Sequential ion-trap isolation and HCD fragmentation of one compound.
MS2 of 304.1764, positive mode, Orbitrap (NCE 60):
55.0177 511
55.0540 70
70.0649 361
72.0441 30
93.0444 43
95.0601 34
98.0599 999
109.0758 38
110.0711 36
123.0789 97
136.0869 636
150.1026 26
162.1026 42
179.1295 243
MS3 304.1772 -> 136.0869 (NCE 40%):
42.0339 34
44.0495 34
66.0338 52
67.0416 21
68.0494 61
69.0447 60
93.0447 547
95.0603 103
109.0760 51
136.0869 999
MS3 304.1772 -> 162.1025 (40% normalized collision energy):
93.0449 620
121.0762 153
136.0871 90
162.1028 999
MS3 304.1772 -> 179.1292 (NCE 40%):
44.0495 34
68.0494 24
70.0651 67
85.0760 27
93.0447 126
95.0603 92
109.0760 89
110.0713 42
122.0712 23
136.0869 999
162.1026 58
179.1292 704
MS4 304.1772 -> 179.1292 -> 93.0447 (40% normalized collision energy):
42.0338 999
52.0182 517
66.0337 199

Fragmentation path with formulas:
C15H22N5O2+ -(C8H12N2O2)-> C7H10N3+
C15H22N5O2+ -(C6H10N2O2)-> C9H12N3+
C15H22N5O2+ -(C6H7NO2)-> C9H15N4+ -(C4H10N2)-> C5H5N2+
1. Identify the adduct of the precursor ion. [M+H]+
2. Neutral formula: C15H21N5O2
3. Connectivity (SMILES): C(=O)(C1CCCC(=O)N1)N1CCN(c2ccnc(C)n2)CC1
